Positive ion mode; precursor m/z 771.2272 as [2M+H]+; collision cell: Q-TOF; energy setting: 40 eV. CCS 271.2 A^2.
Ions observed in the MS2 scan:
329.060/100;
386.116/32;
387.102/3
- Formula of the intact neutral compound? C19H19N3O4S
